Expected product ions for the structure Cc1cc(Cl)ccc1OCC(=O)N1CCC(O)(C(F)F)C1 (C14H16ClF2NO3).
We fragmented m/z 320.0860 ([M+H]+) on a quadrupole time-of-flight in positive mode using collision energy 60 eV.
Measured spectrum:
m_z <- c(68.050, 84.046, 85.052, 86.061, 89.039, 90.047, 91.055, 99.000, 100.056, 107.050, 110.061, 118.048, 120.062, 125.016, 127.031, 128.071, 132.063, 150.074, 155.027, 162.073)
intensity <- c(4.7, 4.0, 8.2, 100.0, 11.3, 3.5, 34.7, 8.8, 15.6, 6.6, 3.4, 6.2, 23.7, 41.7, 5.3, 25.3, 6.9, 11.5, 5.3, 31.8)
ion <- c("C4H6N+", "C4H6NO+", "C4H7NO+", "C4H8NO+", "C4H6FO+", "C4H7FO+", "C4H8FO+", NA, "C5H7FN+", NA, NA, "C5H6F2N+", "C5H8F2N+", NA, "C7H8Cl+", "C6H10NO2+", "C6H8F2N+", "C6H10F2NO+", NA, "C7H10F2NO+")
Ion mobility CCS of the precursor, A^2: 174.1
